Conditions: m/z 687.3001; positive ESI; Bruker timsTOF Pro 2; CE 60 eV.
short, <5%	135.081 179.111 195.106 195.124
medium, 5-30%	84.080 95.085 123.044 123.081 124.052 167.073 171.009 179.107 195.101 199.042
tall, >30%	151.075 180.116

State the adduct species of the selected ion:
[2M+H]+
Proposed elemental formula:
C16H25NO5S
What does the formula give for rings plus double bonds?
5
What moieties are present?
sulfonamide, benzene ring
Structure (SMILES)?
CCOc1cc(S(=O)(=O)NCC2CCCO2)c(OCC)cc1C
